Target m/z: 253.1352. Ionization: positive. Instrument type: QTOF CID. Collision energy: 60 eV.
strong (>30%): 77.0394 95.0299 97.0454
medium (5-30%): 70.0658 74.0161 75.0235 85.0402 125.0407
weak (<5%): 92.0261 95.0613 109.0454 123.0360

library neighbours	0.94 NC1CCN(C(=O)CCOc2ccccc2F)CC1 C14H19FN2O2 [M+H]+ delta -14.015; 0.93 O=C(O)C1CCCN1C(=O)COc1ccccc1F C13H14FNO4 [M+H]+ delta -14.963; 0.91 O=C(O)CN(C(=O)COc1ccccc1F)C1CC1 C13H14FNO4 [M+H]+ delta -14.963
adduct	[M+H]+
formula	C13H17FN2O2
diagnostic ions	109.0454 = fluorobenzyl, 70.0658 = pyrrolinium (proline/pyrrolidine immonium)
groups	amide; primary amine; benzene ring; pyrrolidine; aryl fluoride
smiles	NC1CCN(C(=O)CCOc2ccccc2F)C1
name	1-(3-aminopyrrolidin-1-yl)-3-(2-fluorophenoxy)propan-1-one
